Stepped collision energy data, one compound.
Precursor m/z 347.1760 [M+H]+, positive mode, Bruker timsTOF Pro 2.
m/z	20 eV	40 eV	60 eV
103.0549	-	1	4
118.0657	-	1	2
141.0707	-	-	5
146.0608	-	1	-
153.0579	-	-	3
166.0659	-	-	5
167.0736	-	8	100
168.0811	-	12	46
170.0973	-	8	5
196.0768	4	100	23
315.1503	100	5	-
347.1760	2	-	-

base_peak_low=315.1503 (C21H19N2O+); base_peak_high=167.0736 (C12H9N+)
FRAGMENTS: 315.1503 C21H19N2O+, 196.0768 C13H10NO+, 168.0811 C12H10N+, 167.0736 C12H9N+
FORMULA: C22H22N2O2
SMILES: COC(C)c1cccc(NC(=O)c2cccc(-c3ccccn3)c2C)c1
